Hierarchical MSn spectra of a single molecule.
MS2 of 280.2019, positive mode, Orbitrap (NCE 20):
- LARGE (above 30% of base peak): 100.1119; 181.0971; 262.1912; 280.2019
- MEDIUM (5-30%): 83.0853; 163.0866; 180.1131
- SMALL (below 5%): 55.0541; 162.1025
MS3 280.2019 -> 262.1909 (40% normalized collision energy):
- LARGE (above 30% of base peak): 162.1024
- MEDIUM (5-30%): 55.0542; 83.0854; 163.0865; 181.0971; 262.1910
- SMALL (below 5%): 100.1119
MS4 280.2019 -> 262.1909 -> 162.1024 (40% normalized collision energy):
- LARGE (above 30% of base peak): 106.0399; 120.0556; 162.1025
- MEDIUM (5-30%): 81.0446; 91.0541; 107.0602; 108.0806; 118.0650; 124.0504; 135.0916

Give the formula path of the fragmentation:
C15H26N3O2+ -(H2O)-> C15H24N3O+ -(C6H12O)-> C9H12N3+
adduct: [M+H]+
formula: C15H25N3O2
smiles: C(=O)(NC(CO)C(C)CC)c1n[nH]c2c1CCCCC2
